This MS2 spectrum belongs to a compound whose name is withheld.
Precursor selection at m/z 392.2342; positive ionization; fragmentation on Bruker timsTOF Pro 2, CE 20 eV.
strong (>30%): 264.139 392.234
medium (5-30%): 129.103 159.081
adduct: [M+H]+
formula: C24H29N3O2
smiles: NC(=O)C1CCCN(Cc2ccc(NC(=O)c3ccc(C4CCC4)cc3)cc2)C1
